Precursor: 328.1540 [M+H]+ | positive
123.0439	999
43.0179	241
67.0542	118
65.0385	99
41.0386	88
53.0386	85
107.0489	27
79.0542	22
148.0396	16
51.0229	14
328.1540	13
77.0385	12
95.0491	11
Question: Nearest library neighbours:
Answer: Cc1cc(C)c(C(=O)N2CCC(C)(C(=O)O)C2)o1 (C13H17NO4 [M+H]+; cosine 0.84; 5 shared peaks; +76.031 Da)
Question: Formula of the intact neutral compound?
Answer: C19H21NO4
Question: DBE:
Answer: 10
Question: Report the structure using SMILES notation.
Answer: Cc1coc(C)c1C(=O)CC1(O)C(=O)N(C(C)C)c2ccccc21
Question: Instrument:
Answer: Orbitrap ID-X, MSn scans merged into one pseudo-MS2
Question: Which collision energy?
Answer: NCE 15/20/40/60 merged
